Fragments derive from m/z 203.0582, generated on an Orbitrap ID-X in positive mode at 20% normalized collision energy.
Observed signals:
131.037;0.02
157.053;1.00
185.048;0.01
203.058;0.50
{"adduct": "[M+H]+", "formula": "C8H11ClN2O2", "fragments": "157.053 C7H10ClN2+", "smiles": "Cc1nn(C(C)C(=O)O)c(C)c1Cl", "name": "2-(4-chloro-3,5-dimethyl-1H-pyrazol-1-yl)propanoic acid"}
